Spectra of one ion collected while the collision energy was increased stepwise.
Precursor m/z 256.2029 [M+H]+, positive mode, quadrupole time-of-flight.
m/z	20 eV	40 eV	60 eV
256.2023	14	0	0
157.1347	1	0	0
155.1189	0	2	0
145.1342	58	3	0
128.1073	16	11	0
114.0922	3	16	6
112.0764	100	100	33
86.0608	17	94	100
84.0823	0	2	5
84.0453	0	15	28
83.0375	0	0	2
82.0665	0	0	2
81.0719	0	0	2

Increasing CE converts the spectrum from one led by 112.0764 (C6H10NO+) to one led by 86.0608 (C4H8NO+).
1. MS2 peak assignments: 145.1342 C7H17N2O+; 128.1073 C7H14NO+; 114.0922 C6H12NO+; 112.0764 C6H10NO+; 86.0608 C4H8NO+; 84.0453 C4H6NO+
2. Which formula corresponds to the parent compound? C13H25N3O2
3. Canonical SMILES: CCN1CC(NC(C)CC2COCCN2)CC1=O
